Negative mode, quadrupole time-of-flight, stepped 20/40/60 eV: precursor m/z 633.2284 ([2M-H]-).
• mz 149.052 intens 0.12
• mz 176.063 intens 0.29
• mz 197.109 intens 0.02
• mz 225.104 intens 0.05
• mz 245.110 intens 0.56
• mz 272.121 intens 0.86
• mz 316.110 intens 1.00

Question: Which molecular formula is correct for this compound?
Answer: C16H16FN3O3
Question: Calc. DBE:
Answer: 10
Question: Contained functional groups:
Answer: carboxylic acid, amide, benzene ring, pyrazole, aryl fluoride
Question: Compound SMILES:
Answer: C1CCC(C(=O)O)(C(=O)Nc2cnn(-c3ccccc3F)c2)C1
